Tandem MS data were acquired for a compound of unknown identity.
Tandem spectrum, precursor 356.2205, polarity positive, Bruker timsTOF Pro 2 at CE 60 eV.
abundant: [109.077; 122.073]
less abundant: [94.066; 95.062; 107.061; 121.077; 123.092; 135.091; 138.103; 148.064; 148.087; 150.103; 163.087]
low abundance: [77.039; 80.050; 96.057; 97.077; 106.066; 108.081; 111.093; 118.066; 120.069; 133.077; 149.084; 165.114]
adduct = [M+H]+
formula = C18H25N7O
smiles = C(=O)(C1CNCC1c1cnn(C)c1C)N1CCN(c2ncccn2)CC1
